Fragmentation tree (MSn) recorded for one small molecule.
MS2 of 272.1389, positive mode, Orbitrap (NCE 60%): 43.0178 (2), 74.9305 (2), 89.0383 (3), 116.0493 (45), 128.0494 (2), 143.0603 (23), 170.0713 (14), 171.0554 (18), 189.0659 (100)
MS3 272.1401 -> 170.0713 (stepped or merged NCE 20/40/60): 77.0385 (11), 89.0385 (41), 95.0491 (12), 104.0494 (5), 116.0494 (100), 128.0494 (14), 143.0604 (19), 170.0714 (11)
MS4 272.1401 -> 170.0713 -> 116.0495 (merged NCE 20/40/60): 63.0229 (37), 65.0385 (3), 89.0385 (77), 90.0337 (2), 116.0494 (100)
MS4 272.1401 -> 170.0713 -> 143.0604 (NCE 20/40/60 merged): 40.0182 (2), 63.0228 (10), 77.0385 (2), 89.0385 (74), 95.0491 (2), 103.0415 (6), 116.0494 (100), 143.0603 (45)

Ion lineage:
C15H18N3O2+ -(C5H10O2)-> C10H8N3+ -(C2H2N2)-> C8H6N+
C15H18N3O2+ -(C5H10O2)-> C10H8N3+ -(CHN)-> C9H7N2+
Anyone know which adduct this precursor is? [M+H]+. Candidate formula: C15H17N3O2. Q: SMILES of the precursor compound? CC1(CNC(=O)c2cnc(-c3ccccc3)[nH]2)COC1.
